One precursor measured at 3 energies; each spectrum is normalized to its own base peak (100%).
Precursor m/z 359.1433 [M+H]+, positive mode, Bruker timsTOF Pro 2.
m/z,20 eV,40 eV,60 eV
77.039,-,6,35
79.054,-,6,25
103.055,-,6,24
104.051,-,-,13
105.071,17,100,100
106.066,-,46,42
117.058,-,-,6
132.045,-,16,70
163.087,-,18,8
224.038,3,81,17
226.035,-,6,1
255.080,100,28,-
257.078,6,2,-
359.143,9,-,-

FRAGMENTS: 224.038 C10H10NO3S+; 163.087 C9H11N2O+; 132.045 C8H6NO+; 106.066 C7H8N+; 105.071 C8H9+; 103.055 C8H7+; 79.054 C6H7+; 77.039 C6H5+
FORMULA: C19H22N2O3S
SMILES: C(=O)(c1ccc(N2CCCS2(=O)=O)cc1)N(C)C(C)c1ccccc1
